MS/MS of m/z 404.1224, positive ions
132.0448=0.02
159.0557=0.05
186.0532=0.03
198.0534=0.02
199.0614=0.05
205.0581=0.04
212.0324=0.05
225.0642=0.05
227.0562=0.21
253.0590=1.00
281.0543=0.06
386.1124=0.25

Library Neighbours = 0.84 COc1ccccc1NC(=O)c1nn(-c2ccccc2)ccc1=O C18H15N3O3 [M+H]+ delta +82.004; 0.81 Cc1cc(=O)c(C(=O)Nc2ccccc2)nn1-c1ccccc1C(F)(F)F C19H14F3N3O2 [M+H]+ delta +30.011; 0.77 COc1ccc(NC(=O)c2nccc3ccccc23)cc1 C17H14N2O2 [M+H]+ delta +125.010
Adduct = [M+H]+
Formula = C20H16F3N3O3
Fragments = 386.1124 C20H15F3N3O2+; 281.0543 C13H8F3N2O2+; 253.0590 C12H8F3N2O+; 225.0642 C11H8F3N2+
Groups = amide, methoxy, benzene ring, trifluoromethyl
Smiles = COc1ccccc1NC(=O)c1nn(-c2ccccc2C(F)(F)F)c(C)cc1=O
Name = N-(2-methoxyphenyl)-6-methyl-4-oxo-1-[2-(trifluoromethyl)phenyl]-1,4-dihydropyridazine-3-carboxamide
Instrument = Bruker timsTOF Pro 2
Collision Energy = 40 eV
Ccs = 183.6
